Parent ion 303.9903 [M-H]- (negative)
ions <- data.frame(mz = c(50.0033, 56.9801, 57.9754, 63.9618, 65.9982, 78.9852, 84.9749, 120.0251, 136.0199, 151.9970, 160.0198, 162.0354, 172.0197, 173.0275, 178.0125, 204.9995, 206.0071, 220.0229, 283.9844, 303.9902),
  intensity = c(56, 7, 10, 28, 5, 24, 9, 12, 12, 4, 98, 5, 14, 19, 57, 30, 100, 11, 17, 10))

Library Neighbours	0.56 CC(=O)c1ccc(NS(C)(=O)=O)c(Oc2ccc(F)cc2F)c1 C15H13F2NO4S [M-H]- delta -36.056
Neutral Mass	304.9992
Formula	C11H9F2NO3S2
Fragments	206.0071 C10H5FNOS-, 204.9995 C10H4FNOS-, 178.0125 C9H5FNS-
Groups	sulfonamide, benzene ring, thiophene, aryl fluoride
Smiles	N(c1sccc1Oc1ccc(F)cc1F)S(C)(=O)=O
Instrument	Orbitrap ID-X, MSn scans merged into one pseudo-MS2
Collision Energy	NCE 15/20/40/60 merged
